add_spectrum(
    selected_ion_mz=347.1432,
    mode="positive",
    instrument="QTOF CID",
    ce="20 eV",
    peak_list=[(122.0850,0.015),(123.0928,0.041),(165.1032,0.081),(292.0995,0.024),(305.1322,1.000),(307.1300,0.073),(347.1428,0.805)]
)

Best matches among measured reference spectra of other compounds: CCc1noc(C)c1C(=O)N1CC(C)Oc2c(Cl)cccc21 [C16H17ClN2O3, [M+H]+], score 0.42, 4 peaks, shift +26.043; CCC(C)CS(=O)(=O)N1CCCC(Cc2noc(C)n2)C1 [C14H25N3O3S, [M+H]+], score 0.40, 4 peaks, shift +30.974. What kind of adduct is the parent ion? [M+H]+. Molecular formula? C18H22N2O3S. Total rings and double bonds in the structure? 9. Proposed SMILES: CC(=O)N(C)c1cccc(NC(C)c2ccc(S(C)(=O)=O)cc2)c1. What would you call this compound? N-(3-{[1-(4-methanesulfonylphenyl)ethyl]amino}phenyl)-N-methylacetamide.
